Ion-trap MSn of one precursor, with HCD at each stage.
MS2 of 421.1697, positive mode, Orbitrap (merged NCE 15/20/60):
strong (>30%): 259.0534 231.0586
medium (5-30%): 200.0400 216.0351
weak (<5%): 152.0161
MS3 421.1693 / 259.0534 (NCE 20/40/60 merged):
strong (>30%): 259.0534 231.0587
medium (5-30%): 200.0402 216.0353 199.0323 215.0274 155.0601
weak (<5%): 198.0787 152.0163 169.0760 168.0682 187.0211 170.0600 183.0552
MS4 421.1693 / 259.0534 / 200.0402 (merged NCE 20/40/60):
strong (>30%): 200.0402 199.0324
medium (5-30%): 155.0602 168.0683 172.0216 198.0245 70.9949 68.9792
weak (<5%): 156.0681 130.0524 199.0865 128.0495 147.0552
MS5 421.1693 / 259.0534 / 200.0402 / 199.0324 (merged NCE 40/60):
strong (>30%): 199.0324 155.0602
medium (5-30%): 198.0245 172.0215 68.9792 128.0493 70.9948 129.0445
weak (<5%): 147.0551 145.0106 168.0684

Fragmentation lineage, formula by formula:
C23H25N4O2S+, minus C10H14N2 gives C13H11N2O2S+, minus C2H3O2 gives C11H8N2S+, minus H gives C11H7N2S+
Ion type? [M+H]+. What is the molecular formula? C23H24N4O2S. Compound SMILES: COc1ccccc1-c1ccc(SCC(=O)N2CCN(c3ccccc3)CC2)nn1.
